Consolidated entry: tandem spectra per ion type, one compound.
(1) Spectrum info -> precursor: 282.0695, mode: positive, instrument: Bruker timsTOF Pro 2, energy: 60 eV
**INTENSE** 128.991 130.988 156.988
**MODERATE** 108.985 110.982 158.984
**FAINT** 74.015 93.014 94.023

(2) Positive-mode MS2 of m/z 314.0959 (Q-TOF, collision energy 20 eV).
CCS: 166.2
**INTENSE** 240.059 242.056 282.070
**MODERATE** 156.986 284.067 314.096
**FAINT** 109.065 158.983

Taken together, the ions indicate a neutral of 313.0884 from 282.0695 as [M+H-CH3OH]+, 313.0886 from 314.0959 as [M+H]+.
FORMULA: C15H17ClFNO3
FRAGMENTS: from the [M+H-CH3OH]+ precursor, 128.991 C6H3ClF+, 93.014 C6H2F+, 74.015 C6H2+
SMILES: COC(=O)CC1CCCCN1C(=O)c1cc(Cl)ccc1F
NAME: methyl 2-[1-(5-chloro-2-fluorobenzoyl)piperidin-2-yl]acetate
